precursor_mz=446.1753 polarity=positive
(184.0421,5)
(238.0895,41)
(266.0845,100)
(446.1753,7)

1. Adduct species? [M+H]+
2. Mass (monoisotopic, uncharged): 445.1671
3. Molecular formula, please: C22H27N3O5S
4. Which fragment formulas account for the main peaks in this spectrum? 266.0845 C13H16NO3S+; 238.0895 C12H16NO2S+; 184.0421 C8H10NO2S+
5. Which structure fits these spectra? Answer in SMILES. CCOC(=O)Nc1ccc(NC(=O)C2CCN(S(=O)(=O)c3ccc(C)cc3)CC2)cc1
6. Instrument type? Orbitrap ID-X
7. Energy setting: 15% (normalized)
